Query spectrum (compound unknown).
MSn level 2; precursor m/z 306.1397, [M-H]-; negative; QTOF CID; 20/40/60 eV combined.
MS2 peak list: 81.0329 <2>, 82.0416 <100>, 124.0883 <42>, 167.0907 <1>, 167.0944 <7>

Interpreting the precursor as [M-H]- gives M = 306.1397 + 1.0073, i.e. 307.1470 Da.
22 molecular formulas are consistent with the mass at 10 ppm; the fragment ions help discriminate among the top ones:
C14H21N5OS +1.0 ppm, 100%
C9H16F3N9 -3.6 ppm, 100%
C10H21N5O6 -7.2 ppm, 100%
Both C14H21N5OS and C9H16F3N9 annotate the same product ions, yet the formula is C14H21N5OS (+1.0 ppm, RDBE 7).
Breaking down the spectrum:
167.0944 C7H11N4O-, loss of C7H9NS
124.0883 C6H10N3-, loss of C8H10N2OS
82.0416 C3H4N3-, loss of C11H16N2OS
Putative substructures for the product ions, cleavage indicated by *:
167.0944 *NC(=O)Nc1ccnn1CCC
124.0883 *Nc1ccnn1CCC
82.0416 *Nc1ccnn1*
Assigned: 1-[2-(5-methyl-1,3-thiazol-2-yl)propyl]-3-(1-propyl-1H-pyrazol-5-yl)urea / C14H21N5OS / CCCn1nccc1NC(=O)NCC(C)c1ncc(C)s1
